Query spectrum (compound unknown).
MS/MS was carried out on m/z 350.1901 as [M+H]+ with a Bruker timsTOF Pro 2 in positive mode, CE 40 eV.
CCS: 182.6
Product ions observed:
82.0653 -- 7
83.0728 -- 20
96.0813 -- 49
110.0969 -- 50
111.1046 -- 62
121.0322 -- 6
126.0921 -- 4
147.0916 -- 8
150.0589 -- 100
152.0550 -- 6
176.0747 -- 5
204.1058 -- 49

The [M+H]+ assignment implies a neutral mass of 350.1901 - 1.0073 = 349.1828 Da.
Accurate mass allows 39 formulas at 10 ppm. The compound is C18H27N3O2S (+1.2 ppm, 7 rings plus double bonds).
Interpreting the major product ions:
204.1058 C9H18NO2S+, loss of C9H10N2
152.0550 C8H10NS+, loss of C10H18N2O2
150.0589 C5H12NO2S+, loss of C13H16N2
147.0916 C9H11N2+, loss of C9H17NO2S
111.1046 C7H13N+, loss of C11H15N2O2S
110.0969 C7H12N+, loss of C11H16N2O2S
96.0813 C6H10N+, loss of C12H18N2O2S
83.0728 C5H9N+, loss of C13H19N2O2S
82.0653 C5H8N+, loss of C13H20N2O2S
Fragment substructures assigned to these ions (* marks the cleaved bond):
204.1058 *C1CCN(CCS(=O)(=O)CC)CC1
147.0916 *n1c(CC)nc2ccccc21
111.1046 *CCN1CCC(*)CC1
110.0969 *CCN1CCC(*)CC1
Answer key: 1-{1-[2-(ethanesulfonyl)ethyl]piperidin-4-yl}-2-ethyl-1H-1,3-benzodiazole (C18H27N3O2S); SMILES CCc1nc2ccccc2n1C1CCN(CCS(=O)(=O)CC)CC1
